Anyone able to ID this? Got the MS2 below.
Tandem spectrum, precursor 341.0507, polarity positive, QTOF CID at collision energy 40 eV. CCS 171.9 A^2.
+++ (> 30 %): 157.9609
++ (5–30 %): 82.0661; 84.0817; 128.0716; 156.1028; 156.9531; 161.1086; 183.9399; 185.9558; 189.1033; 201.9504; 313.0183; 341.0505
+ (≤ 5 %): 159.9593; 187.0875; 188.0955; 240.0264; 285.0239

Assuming [M+H]+, what neutral mass results? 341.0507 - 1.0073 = 340.0434 Da.
The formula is C14H17BrN2O3 (+3.4 ppm, RDBE 7).
Peak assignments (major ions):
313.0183 C12H14BrN2O3+, loss of ethylene (C2H4)
185.9558 C6H5BrNO+, loss of C8H13NO2
161.1086 C10H13N2+, loss of C4H5BrO3
157.9609 C5H5BrN+, loss of C9H13NO3
156.1028 C8H14NO2+, loss of C6H4BrNO
128.0716 C6H10NO2+, loss of C8H8BrNO
82.0661 C5H8N+, loss of C9H10BrNO3
Note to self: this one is CCOC(=O)C1CCCCN1C(=O)c1ccncc1Br, C14H17BrN2O3.
